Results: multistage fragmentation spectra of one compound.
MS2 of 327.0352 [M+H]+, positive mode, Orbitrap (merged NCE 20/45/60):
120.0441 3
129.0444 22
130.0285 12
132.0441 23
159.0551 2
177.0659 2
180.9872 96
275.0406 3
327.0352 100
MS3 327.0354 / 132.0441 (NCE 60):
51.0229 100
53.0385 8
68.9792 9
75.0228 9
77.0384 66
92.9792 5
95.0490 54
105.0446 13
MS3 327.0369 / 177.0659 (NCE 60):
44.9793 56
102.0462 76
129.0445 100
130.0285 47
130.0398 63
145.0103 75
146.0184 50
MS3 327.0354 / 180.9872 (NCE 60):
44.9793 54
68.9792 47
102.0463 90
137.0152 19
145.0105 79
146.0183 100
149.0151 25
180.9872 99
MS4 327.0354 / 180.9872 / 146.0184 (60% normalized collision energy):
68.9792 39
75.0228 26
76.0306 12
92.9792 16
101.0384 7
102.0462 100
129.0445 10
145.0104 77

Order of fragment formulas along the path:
C17H12ClN2OS+, minus C8H6N2O gives C9H6ClS+, minus Cl gives C9H6S+
- Determine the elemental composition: C17H11ClN2OS
- Top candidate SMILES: O=c1nc(Cc2csc3ccc(Cl)cc23)[nH]c2ccccc12
